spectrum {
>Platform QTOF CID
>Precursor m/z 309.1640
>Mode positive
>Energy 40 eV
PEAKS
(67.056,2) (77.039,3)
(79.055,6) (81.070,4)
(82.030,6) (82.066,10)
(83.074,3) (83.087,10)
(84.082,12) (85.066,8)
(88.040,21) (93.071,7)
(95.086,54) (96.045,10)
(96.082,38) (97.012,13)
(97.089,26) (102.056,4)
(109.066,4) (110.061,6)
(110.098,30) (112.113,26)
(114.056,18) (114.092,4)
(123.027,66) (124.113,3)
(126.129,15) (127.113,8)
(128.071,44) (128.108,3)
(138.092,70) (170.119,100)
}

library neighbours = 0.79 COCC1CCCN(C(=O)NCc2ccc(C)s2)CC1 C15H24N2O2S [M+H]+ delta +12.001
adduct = [M+H]+
candidate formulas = C9H24N8S2 (+0.6 ppm), C16H24N2O2S (+2.8 ppm), C15H26ClFO3 (+4.1 ppm), C11H25ClN6S (+5.6 ppm), C8H21ClN10O (-6.8 ppm); 26 CHNOPSFCl formulas within 10 ppm
formula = C16H24N2O2S
fragments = 170.119 C9H16NO2+; 138.092 C8H12NO+; 128.071 C6H10NO2+; 123.027 C7H7S+; 110.098 C7H12N+; 97.089 C6H11N+; 96.082 C6H10N+; 95.086 C7H11+
smiles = COC1CCN(C(=O)NC2CC2c2ccsc2)CC1(C)C
